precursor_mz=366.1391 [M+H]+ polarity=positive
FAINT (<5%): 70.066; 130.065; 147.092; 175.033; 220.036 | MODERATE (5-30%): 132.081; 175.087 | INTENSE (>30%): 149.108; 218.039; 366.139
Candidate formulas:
C11H21ClFN9S (+1.4 ppm), C19H19N5OS (+2.2 ppm), C13H24N3O7P (-9.2 ppm), C19H24FNOS2 (+9.6 ppm); 89 CHNOPSFCl formulas within 10 ppm
Write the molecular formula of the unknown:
C19H19N5OS
Any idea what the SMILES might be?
O=C(NCc1nnc(-c2ccccc2)s1)N1CCCC1c1ccncc1
Instrument:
Bruker timsTOF Pro 2
Collision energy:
20 eV
Collision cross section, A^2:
185.5
